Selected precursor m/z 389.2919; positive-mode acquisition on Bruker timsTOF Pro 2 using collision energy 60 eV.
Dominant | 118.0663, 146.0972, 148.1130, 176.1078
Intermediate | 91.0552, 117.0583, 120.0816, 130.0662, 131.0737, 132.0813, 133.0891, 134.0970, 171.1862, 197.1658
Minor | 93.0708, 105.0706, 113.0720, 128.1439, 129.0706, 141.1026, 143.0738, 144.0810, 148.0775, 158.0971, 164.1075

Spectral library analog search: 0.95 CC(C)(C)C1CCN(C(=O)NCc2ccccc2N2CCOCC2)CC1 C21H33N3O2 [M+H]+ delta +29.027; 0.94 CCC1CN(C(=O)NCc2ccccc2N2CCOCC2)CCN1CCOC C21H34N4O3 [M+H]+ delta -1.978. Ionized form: [M+H]+. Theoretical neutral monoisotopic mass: 388.2838. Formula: C22H36N4O2. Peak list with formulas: 176.1078 C11H14NO+, 148.1130 C10H14N+, 146.0972 C10H12N+, 133.0891 C9H11N+, 132.0813 C9H10N+, 131.0737 C9H9N+, 120.0816 C8H10N+, 118.0663 C8H8N+. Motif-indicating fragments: 91.0552 = benzyl/tropylium. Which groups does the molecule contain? tertiary amine; aniline nitrogen; urea; benzene ring; piperazine; morpholine. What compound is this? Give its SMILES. CC(C)(C)CCN1CCN(C(=O)NCc2ccccc2N2CCOCC2)CC1.
